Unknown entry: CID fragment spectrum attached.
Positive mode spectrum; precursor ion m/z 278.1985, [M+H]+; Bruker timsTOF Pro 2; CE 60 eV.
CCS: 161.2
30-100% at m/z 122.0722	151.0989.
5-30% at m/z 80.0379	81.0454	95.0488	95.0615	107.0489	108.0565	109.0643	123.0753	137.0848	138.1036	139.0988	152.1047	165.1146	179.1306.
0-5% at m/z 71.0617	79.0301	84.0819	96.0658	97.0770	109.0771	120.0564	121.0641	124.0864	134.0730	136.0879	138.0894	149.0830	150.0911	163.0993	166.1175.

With [M+H]+ as the ion type, we get M = 278.1985 - 1.0073 = 277.1912.
Mass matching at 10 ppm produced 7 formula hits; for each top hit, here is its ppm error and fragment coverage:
C11H24FN5O2 -0.6 ppm, 89%
C12H28N3O2P -2.5 ppm, 79%
C14H23N5O +3.5 ppm, 92%
Candidate C14H23N5O preferred (+3.5 ppm, RDBE 6); candidates such as C11H24FN5O2 achieve the same coverage only with more heteroatom kinds.
Annotated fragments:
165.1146 C8H13N4+, loss of C6H11NO
151.0989 C7H11N4+, loss of C7H13NO
122.0722 C6H8N3+, loss of C8H16N2O
108.0565 C5H6N3+, loss of C9H18N2O
95.0615 C5H7N2+, loss of C9H17N3O
Likely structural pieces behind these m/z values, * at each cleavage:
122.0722 *c1ccnc(N(C)C)n1
95.0615 *N1CCCN(*)CC1
Output: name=1-{4-[2-(dimethylamino)pyrimidin-4-yl]-1,4-diazepan-1-yl}propan-1-one; formula=C14H23N5O; smiles=CCC(=O)N1CCCN(c2ccnc(N(C)C)n2)CC1
Exact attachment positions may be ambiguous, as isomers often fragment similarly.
